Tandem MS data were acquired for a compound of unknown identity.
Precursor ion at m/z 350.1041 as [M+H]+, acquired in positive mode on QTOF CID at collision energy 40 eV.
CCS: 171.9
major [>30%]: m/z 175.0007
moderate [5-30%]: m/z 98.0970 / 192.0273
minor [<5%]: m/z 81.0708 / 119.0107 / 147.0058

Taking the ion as [M+H]+, the neutral mass is 350.1041 - 1.0073 = 349.0968 Da.
Accurate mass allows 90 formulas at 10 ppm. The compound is C15H18F3NO3S (+2.5 ppm, 6 rings plus double bonds).
Taking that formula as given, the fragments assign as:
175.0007 C7H2F3O2+, loss of C8H17NOS
147.0058 C6H2F3O+, loss of C9H17NO2S
119.0107 C5H2F3+, loss of C10H17NO3S
98.0970 C6H12N+, loss of C9H7F3O3S
81.0708 C6H9+, loss of C9H10F3NO3S
Proposed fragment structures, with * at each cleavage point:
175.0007 *C(=O)c1cc(F)c(F)c(O)c1F
147.0058 *c1cc(F)c(F)c(O)c1F
98.0970 *NC1CCCCC1*
81.0708 *C1CCCCC1*
The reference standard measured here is N-[2-(ethanesulfinyl)cyclohexyl]-2,4,5-trifluoro-3-hydroxybenzamide, C15H18F3NO3S, CCS(=O)C1CCCCC1NC(=O)c1cc(F)c(F)c(O)c1F.
